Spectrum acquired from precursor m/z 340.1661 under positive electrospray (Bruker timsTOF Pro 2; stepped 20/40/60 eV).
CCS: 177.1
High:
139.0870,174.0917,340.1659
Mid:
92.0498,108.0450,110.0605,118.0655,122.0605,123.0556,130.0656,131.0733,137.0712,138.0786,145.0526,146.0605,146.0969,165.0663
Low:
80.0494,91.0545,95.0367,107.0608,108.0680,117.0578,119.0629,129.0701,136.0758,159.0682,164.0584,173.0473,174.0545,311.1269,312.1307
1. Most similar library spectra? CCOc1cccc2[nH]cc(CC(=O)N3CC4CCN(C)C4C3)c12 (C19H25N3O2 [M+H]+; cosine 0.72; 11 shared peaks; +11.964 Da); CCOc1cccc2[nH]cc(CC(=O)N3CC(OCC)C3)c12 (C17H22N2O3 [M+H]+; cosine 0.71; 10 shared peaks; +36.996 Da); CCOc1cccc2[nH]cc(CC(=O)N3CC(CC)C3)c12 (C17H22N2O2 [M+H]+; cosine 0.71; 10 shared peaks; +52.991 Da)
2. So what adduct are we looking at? [M+H]+
3. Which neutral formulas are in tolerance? C11H23ClFN7O2 (+0.7 ppm), C12H27ClN5O2P (-0.8 ppm), C19H21N3O3 (+1.6 ppm), C9H19F2N9O3 (+2.7 ppm), C9H22FN9O2S (-3.8 ppm); 44 CHNOPSFCl formulas within 10 ppm
4. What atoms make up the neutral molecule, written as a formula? C19H21N3O3
5. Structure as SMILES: CCOc1cccc2[nH]cc(CC(=O)NCc3ccncc3OC)c12
